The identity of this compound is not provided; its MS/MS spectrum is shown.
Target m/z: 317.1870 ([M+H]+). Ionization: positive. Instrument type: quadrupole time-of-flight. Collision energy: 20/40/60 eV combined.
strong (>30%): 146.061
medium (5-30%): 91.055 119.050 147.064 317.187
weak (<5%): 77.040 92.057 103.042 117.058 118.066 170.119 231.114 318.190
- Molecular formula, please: C18H24N2O3
- Anyone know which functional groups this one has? alcohol, methoxy, tertiary amine, nitrile, benzene ring, morpholine
- Structure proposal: COc1ccc(CN2CCOCC2C2CCCC2O)cc1C#N
